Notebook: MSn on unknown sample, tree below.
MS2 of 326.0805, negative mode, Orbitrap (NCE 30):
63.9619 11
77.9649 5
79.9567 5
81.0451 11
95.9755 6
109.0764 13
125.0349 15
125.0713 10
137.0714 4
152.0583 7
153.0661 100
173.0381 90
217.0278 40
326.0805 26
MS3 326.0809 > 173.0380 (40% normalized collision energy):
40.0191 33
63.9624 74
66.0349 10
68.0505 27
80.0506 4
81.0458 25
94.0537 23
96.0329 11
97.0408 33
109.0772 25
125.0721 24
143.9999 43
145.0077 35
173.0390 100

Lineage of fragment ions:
C13H16N3O5S- -(C7H7NO3)-> C6H9N2O2S-
Adduct	[M-H]-
Formula	C13H17N3O5S
Smiles	CCN1C=C(C(=O)OCc2c(C)noc2C)C(C)=NS1(=O)=O
Name	(3,5-DIMETHYL-4-ISOXAZOLYL)METHYL 2-ETHYL-5-METHYL-2H-1,2,6-THIADIAZINE-4-CARBOXYLATE 1,1-DIOXIDE
